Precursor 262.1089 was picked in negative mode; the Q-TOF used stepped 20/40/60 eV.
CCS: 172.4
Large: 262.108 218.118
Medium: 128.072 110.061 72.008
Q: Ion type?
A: [M-H]-
Q: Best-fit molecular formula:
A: C14H17NO4
Q: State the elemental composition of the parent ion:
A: C14H16NO4-
Q: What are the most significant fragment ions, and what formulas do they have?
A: 218.118 C13H16NO2-, 128.072 C6H10NO2-, 110.061 C6H8NO-, 72.008 C2H2NO2-
Q: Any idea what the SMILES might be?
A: CC1CCC(C(=O)NCc2ccc(C(=O)O)cc2)O1
